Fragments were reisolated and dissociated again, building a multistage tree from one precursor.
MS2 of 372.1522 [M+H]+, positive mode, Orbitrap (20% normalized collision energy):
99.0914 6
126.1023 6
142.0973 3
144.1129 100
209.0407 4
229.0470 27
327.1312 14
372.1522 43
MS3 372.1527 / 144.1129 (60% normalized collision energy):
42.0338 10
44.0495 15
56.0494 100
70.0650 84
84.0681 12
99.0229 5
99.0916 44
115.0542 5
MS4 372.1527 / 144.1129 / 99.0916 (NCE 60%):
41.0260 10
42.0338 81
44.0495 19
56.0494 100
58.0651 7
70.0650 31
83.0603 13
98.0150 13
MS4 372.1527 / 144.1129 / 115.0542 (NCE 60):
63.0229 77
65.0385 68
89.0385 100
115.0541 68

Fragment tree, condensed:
C17H21F3N3O3+, minus C11H7F3O2 gives C6H14N3O+, minus CH3NO gives C5H11N2+
formula	C17H20F3N3O3
smiles	NC(=O)CN1CCN(C(=O)C2CC2c2ccc(OC(F)(F)F)cc2)CC1
